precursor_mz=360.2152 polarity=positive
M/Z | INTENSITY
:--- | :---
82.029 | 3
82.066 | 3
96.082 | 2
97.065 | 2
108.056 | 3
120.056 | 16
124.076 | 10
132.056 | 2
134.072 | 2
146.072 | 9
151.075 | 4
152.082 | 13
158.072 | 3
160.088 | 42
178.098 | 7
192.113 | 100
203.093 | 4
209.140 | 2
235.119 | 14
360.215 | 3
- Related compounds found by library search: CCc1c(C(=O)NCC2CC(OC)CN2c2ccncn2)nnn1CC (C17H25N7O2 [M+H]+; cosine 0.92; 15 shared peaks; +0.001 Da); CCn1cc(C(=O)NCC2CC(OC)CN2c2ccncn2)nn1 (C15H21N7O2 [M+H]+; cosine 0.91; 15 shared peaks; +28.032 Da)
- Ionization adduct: [M+H]+
- Proposed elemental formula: C17H25N7O2
- Putative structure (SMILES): C1(CNC(=O)c2nnn(C(C)C)c2C)CC(OC)CN1c1ccncn1
- Instrument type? Bruker timsTOF Pro 2
- Energy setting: 40 eV
- CCS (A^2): 189.8
